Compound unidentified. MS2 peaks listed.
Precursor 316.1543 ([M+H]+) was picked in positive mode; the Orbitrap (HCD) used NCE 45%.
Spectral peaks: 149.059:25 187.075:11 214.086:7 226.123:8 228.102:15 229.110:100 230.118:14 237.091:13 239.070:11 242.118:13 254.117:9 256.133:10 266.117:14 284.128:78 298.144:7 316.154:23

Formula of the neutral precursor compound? C18H21NO4. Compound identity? Cephalotaxine. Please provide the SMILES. C1Cc2cc3c(cc2C2C(O)C(OC)=CC24CCCN14)OCO3.
